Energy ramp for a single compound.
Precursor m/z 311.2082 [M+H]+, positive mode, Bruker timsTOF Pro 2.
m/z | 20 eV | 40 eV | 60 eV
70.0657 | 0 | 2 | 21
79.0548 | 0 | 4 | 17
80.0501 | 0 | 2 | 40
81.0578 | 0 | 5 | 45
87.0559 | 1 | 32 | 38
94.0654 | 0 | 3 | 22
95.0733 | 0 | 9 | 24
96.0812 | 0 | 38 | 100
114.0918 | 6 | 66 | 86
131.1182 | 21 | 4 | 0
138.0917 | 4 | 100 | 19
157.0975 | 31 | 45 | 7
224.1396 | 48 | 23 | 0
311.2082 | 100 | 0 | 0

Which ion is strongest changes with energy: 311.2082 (C15H27N4O3+) at the low end, 96.0812 (C6H10N+) at the high end.
{"formula": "C15H26N4O3", "smiles": "Cc1noc(C)c1C(C)CNC(=O)NCCN1CCOCC1"}
